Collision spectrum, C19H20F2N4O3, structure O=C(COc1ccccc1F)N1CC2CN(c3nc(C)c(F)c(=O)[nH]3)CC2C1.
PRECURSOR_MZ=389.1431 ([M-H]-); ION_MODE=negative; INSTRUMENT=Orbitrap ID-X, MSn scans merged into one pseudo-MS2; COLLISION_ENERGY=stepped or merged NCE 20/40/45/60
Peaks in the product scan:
over 30% | 192.058, 235.100, 237.116, 91.030, 111.025, 154.042, 67.030
5 to 30% | 168.058, 142.042, 389.143, 66.035, 41.998, 91.019, 166.042, 65.003, 194.073, 152.027, 93.046
up to 5% | 65.998, 41.003
